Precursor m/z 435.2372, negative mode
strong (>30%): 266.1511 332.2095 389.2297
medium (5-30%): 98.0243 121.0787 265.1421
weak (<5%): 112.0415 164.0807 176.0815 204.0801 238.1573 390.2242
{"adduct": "[M+HCOO]-", "candidate_formulas": "C19H30N6O3 (+2.7 ppm), C17H32F2N6S (+3.3 ppm), C16H34ClF3N4O (+4.3 ppm), C19H33ClF2N4 (+7.2 ppm), C11H29F3N10O2 (-9.5 ppm); 43 CHNOPSFCl formulas within 10 ppm", "formula": "C19H30N6O3", "smiles": "CN(C)C(=O)CN1CCC(NC(=O)C2CC(=O)N(C)C2c2ccnn2C)CC1", "instrument": "Bruker timsTOF Pro 2", "collision_energy": "40 eV", "ccs": "209.4"}
